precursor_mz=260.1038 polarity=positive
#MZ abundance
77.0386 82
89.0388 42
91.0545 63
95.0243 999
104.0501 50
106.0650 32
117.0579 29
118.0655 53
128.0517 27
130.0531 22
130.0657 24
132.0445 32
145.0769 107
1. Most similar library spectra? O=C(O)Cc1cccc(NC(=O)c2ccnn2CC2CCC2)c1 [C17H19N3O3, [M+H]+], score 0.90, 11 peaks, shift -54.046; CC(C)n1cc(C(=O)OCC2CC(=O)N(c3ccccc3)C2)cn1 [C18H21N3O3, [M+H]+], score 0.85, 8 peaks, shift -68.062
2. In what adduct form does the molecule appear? [M+H]+
3. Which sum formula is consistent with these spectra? C13H13N3O3
4. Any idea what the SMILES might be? COC(=O)Cc1cccc(NC(=O)c2cc[nH]n2)c1
5. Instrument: Bruker timsTOF Pro 2
6. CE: 60 eV
7. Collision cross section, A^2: 155.4
